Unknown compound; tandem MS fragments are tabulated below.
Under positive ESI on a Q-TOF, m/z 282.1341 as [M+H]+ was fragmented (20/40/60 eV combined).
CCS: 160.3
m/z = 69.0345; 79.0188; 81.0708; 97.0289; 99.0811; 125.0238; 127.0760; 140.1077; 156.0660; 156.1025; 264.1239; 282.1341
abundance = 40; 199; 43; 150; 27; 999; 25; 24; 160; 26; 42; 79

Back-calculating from [M+H]+, 282.1341 - 1.0073 yields a neutral mass of 281.1268 Da.
Candidates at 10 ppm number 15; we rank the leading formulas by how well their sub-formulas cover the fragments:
C14H19NO5 +1.8 ppm, 84%
C12H21F2NO2S +2.6 ppm, 84%
C8H20N5O4P +5.5 ppm, 38%
Result: C14H19NO5 (+1.8 ppm, RDBE 6). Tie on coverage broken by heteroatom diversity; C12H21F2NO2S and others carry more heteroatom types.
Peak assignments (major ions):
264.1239 C14H18NO4+, loss of water (H2O)
156.0660 C7H10NO3+, loss of C7H10O2
125.0238 C6H5O3+, loss of C8H15NO2
97.0289 C5H5O2+, loss of C9H15NO3
81.0708 C6H9+, loss of C8H11NO5
79.0188 C5H3O+, loss of C9H17NO4
69.0345 C4H5O+, loss of C10H15NO4
Output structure CCC1OCCC1C(=O)N(C)Cc1ccc(C(=O)O)o1, formula C14H19NO5.
